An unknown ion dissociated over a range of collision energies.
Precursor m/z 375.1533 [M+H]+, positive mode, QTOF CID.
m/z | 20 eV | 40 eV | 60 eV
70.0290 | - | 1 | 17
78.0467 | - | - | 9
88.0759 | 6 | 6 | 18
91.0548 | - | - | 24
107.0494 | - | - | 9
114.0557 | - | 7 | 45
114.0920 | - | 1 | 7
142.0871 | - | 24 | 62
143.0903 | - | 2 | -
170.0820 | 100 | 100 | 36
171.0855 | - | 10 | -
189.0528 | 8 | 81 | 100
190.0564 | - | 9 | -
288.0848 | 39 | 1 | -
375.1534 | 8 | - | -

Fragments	288.0848 C13H13F3NO3+; 189.0528 C9H8F3O+; 142.0871 C7H12NO2+; 114.0557 C5H8NO2+; 91.0548 C7H7+; 88.0759 C4H10NO+; 70.0290 C3H4NO+
Formula	C17H21F3N2O4
Smiles	O=C(CCC(=O)N1CCOCC1)NCc1cccc(OCC(F)(F)F)c1
